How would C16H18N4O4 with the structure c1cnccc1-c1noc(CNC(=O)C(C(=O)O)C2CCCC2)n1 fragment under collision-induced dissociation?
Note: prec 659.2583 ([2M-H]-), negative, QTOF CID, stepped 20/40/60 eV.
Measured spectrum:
pico 118.041 intens. 3 "C6H4N3-"
pico 126.092 intens. 8 "C7H12NO-"
pico 154.087 intens. 7 "C8H12NO2-"
pico 165.104 intens. 3
pico 166.088 intens. 13 "C9H12NO2-"
pico 181.098 intens. 4
pico 285.137 intens. 100 "C15H17N4O2-"
pico 329.126 intens. 34 "C16H17N4O4-"
Ion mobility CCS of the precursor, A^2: 251.8
